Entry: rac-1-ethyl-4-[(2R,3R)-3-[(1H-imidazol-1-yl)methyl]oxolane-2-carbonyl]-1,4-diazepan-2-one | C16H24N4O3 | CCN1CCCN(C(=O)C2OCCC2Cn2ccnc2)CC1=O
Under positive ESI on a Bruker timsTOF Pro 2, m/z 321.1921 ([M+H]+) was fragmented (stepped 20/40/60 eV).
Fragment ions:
{"mass": [70.065,72.081,83.049,84.081,86.096,111.044,141.102,142.086,143.118,168.101,179.082,199.108,253.155,321.193], "h": [0.02,0.04,0.12,0.05,0.03,0.06,0.07,0.02,0.05,0.02,0.06,0.09,0.17,1.00], "ion": ["C4H8N+","C4H10N+","C5H7O+","C5H10N+","C5H12N+","C6H7O2+","C7H13N2O+","C7H12NO2+","C7H15N2O+","C9H14NO2+","C9H11N2O2+","C9H15N2O3+","C13H21N2O3+","C16H25N4O3+"]}
Ion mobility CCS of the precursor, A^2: 167.8
